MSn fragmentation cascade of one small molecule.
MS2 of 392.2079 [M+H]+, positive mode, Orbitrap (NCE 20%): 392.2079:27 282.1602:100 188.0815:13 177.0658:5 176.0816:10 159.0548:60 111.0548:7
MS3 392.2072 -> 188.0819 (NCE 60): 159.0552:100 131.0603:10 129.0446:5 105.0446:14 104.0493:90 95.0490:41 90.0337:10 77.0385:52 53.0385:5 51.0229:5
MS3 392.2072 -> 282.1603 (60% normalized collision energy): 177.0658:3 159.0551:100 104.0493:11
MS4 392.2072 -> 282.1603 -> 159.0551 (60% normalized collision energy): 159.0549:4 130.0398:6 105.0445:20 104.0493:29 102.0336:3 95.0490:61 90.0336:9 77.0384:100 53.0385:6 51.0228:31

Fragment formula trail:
C22H26N5O2+ -(C12H16N2O)-> C10H10N3O+
C22H26N5O2+ -(C5H6N2O)-> C17H20N3O+ -(C8H13N)-> C9H7N2O+
FORMULA: C22H25N5O2
SMILES: n1c(C(=O)N2CC3CCCC3(COc3ncc(C)cn3)C2)c2ccccc2n1C
